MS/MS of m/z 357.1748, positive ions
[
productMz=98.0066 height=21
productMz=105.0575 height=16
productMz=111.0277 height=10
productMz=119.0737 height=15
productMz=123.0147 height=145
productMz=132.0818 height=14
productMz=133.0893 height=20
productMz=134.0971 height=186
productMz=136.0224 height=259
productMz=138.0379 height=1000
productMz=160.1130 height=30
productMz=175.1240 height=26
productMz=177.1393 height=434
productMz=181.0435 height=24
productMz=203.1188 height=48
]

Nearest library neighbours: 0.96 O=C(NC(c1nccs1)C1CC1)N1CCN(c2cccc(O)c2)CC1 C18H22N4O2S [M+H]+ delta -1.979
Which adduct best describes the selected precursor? [M+H]+
State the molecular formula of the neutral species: C19H24N4OS
Which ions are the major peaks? 177.1393 C11H17N2+; 138.0379 C7H8NS+; 136.0224 C7H6NS+; 134.0971 C9H12N+; 123.0147 C6H5NS+
Unsaturation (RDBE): 10
Connectivity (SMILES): c1(C(NC(=O)N2CCN(c3cccc(C)c3)CC2)C2CC2)nccs1
MS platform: Bruker timsTOF Pro 2
CE: 40 eV
CCS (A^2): 193.0
